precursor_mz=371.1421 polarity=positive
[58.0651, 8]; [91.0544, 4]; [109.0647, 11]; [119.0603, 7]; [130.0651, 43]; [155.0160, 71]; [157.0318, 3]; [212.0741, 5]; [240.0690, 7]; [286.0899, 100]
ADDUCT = [M+H]+
FORMULA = C20H22N2O3S
FRAGMENTS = 286.0899 C16H16NO2S+, 240.0690 C11H14NO3S+, 155.0160 C7H7O2S+, 130.0651 C9H8N+, 58.0651 C3H8N+
DIAGNOSTIC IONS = 91.0544 = benzyl/tropylium
SMILES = Cc1ccc(S(=O)(=O)N2Cc3ccccc3CC2C(=O)N2CCC2)cc1
INSTRUMENT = Orbitrap ID-X
COLLISION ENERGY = NCE 30%
